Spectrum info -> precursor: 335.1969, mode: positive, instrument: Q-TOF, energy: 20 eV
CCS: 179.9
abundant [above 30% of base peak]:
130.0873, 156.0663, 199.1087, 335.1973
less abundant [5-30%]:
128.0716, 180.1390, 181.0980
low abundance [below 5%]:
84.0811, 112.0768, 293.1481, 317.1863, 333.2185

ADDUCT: [M+H]+
NEUTRAL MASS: 334.1893
PRECURSOR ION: C18H27N2O4+
FRAGMENTS: 199.1087 C9H15N2O3+; 156.0663 C7H10NO3+; 130.0873 C6H12NO2+
DIAGNOSTIC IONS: 84.0811 = tetrahydropyridinium (piperidine type)
FORMULA: C18H26N2O4
RDBE: 7
GROUPS: carboxylic acid; urea; benzene ring; piperidine
SMILES: CC(C)c1ccccc1OCCNC(=O)N1CCCC(C(=O)O)C1
